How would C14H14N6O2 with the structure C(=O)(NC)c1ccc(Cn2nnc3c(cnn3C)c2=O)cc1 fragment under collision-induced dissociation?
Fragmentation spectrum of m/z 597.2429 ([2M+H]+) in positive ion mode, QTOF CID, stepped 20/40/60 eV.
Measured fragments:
(109.040 0.03) (120.081 0.20)[C8H10N+] (148.076 0.59)[C9H10NO+] (212.082 0.03) (240.077 0.11) (271.119 0.02) (299.125 1.00)[C14H15N6O2+]
Collision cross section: 218.8
